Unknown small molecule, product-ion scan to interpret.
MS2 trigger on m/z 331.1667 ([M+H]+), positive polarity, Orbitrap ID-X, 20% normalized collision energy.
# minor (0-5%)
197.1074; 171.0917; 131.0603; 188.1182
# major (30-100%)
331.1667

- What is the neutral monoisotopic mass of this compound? 330.1593
- Composition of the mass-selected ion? C19H19N6+
- Determine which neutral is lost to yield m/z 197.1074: C6H6N4
- Composition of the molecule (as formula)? C19H18N6
- What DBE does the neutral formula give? 14
- List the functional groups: pyridine, piperidine, pyrazole
- Elucidated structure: c1cnc2nc(C3CCN(c4nccn5nccc45)CC3)ccc2c1
- Compound: 2-(1-{pyrazolo[1,5-a]pyrazin-4-yl}piperidin-4-yl)-1,8-naphthyridine
